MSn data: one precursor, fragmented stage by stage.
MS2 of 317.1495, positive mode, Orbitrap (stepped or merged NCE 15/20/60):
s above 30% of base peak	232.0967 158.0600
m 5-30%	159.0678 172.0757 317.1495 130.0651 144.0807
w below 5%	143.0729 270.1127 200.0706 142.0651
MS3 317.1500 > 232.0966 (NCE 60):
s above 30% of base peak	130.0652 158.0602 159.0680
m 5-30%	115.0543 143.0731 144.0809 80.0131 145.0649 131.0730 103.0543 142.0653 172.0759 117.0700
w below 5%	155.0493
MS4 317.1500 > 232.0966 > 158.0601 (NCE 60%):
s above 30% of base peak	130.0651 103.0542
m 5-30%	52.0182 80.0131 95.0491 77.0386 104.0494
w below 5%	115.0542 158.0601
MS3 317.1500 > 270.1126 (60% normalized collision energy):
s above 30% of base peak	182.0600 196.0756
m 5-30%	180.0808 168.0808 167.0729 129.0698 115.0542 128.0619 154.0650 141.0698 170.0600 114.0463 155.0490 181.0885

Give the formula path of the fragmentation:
C17H21N2O4+ -(C4H7NO)-> C13H14NO3+ -(C3H6O2)-> C10H8NO+
C17H21N2O4+ -(CH5NO)-> C16H16NO3+
{"adduct": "[M+H]+", "formula": "C17H20N2O4", "smiles": "COC(=O)COc1ccc(NC(=O)C(C)CN)c2ccccc12"}
